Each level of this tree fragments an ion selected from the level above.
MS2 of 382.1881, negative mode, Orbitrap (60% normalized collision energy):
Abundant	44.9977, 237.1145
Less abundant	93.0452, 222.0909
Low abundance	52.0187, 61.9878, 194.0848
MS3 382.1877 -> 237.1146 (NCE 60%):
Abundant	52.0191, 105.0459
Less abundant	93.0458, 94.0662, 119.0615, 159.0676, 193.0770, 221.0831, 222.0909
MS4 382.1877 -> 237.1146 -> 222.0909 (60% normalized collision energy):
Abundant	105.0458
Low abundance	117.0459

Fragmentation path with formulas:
C20H24N5O3- -(C6H11NO3)-> C14H13N4- -(CH3)-> C13H10N4-
What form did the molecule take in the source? [M+HCOO]-. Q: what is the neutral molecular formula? C19H23N5O. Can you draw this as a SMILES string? c1(-c2ccccc2)nc2nc(C)c(CC(=O)NCCCC)c(C)n2n1. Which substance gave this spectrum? N-BUTYL-2-{5,7-DIMETHYL-2-PHENYL-[1,2,4]TRIAZOLO[1,5-A]PYRIMIDIN-6-YL}ACETAMIDE.
